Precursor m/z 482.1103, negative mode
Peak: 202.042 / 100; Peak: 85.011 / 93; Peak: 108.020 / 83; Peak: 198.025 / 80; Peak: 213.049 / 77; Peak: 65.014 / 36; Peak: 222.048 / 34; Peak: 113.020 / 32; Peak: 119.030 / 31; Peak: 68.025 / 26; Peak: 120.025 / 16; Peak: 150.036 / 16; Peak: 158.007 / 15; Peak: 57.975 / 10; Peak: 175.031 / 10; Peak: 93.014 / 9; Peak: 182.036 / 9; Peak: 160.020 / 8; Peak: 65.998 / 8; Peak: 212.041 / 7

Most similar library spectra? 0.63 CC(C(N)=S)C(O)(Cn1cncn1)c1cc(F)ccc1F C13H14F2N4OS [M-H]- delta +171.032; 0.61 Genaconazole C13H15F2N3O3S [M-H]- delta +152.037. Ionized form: [M+HCOO]-. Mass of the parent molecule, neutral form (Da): 437.1122. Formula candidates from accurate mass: C22H17F2N5OS (-0.2 ppm), C16H22ClF6N3S (-1.4 ppm), C13H20FN7O7S (-1.8 ppm); 122 CHNOPSFCl formulas within 5 ppm. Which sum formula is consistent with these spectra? C22H17F2N5OS. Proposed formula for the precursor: C23H18F2N5O3S-. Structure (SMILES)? CC(c1nc(-c2ccc(C#N)cc2)cs1)C(O)(Cn1cncn1)c1ccc(F)cc1F. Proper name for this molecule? Ravuconazole. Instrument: Orbitrap ID-X. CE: 60% (normalized).
